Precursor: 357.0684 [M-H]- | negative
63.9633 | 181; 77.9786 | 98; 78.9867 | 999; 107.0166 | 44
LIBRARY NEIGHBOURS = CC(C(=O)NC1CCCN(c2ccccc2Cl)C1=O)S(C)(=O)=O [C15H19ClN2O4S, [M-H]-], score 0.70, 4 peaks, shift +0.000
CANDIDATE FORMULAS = C15H19ClN2O4S (+0.8 ppm), C11H17F3N4O2S2 (+3.3 ppm), C10H19N2O10P (-5.7 ppm), C15H16ClFN2O5 (+7.0 ppm); 137 CHNOPSFCl formulas within 10 ppm
FORMULA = C15H19ClN2O4S
SMILES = C(=O)(CS(=O)(=O)CC)NC1CCCN(c2ccccc2Cl)C1=O
INSTRUMENT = Bruker timsTOF Pro 2
COLLISION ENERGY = 60 eV
CCS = 180.1
